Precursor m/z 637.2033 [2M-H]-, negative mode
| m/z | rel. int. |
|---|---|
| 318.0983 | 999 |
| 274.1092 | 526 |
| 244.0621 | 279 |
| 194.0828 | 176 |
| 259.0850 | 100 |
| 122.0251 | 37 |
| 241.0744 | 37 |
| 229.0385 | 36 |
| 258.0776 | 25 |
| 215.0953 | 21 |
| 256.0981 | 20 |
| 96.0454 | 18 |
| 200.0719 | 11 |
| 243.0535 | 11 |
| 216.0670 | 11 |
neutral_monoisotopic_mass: 319.1056
Formula: C16H17NO6
Annotate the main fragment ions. 318.0983 C16H16NO6-; 274.1092 C15H16NO4-; 244.0621 C13H10NO4-
Which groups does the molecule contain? carboxylic acid, amide, methoxy, benzene ring, furan
Structure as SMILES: COc1cc(C)c(C(=O)NCc2ccc(C(=O)O)o2)cc1OC
MS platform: Bruker timsTOF Pro 2
Which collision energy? stepped 20/40/60 eV
Collision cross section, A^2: 246.2
